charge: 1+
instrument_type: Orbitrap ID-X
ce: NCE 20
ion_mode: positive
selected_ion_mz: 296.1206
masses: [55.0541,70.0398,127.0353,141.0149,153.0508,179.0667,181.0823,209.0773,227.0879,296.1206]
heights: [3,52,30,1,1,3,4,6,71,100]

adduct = [M+H]+
formula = C14H15F2N3O2
smiles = OCC1COC(Cn2cncn2)(c2ccc(F)cc2F)C1
